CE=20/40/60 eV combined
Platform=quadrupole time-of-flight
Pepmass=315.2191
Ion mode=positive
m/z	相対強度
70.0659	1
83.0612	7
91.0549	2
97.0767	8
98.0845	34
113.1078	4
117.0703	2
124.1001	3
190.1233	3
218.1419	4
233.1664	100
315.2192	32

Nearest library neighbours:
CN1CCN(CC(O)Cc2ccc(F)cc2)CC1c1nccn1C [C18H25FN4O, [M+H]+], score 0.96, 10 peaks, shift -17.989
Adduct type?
[M+H]+
Formula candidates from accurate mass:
C16H31N2O2P (-1.6 ppm), C10H28ClFN8 (+2.8 ppm), C12H28F2N4O3 (-3.6 ppm), C18H26N4O (+3.7 ppm), C17H30O5 (+8.0 ppm); 13 CHNOPSFCl formulas within 10 ppm
Elemental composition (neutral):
C18H26N4O
Resolved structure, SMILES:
CN1CCN(CC(O)Cc2ccccc2)CC1c1nccn1C
